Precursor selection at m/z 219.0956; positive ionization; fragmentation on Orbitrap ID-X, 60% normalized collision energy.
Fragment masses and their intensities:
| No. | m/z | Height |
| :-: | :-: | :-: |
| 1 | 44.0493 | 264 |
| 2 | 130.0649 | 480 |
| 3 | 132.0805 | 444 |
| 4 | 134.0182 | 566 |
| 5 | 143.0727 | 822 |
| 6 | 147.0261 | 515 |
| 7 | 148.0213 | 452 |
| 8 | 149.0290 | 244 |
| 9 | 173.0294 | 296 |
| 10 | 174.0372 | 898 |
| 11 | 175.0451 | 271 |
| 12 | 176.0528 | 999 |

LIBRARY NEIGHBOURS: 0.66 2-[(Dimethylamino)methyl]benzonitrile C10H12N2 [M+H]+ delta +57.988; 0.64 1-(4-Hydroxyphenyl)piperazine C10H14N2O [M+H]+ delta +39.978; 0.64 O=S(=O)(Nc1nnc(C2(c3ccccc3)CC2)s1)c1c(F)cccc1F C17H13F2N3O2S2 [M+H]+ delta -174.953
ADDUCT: [M+H]+
CANDIDATE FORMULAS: C12H14N2S (+2.5 ppm), C9H15FN2OS (-2.7 ppm), C11H16ClFO (+4.4 ppm); 4 CHNOPSFCl formulas within 5 ppm
FORMULA: C12H14N2S
SMILES: c1cc(N2CCNCC2)c2ccsc2c1
NAME: 1-(Benzo[b]thiophen-4-yl)piperazine
